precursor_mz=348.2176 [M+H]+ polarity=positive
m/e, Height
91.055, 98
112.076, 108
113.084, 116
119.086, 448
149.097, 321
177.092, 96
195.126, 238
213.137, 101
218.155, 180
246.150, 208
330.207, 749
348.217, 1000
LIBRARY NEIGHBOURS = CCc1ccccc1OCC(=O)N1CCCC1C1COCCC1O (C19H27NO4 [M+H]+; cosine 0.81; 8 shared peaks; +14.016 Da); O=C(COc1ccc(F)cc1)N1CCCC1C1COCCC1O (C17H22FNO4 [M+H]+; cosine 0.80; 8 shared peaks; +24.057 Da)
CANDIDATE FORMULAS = C20H29NO4 (+1.9 ppm), C18H31F2NOS (+2.5 ppm), C13H26FN7O3 (+6.4 ppm), C11H28F3N7S (+7.0 ppm); 22 CHNOPSFCl formulas within 10 ppm
FORMULA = C20H29NO4
GROUPS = amide, alcohol, benzene ring, pyrrolidine
SMILES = Cc1cc(C)c(OCC(=O)N2CCCC2C2COCCC2O)c(C)c1
INSTRUMENT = Bruker timsTOF Pro 2
COLLISION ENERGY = stepped 20/40/60 eV
CCS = 186.4
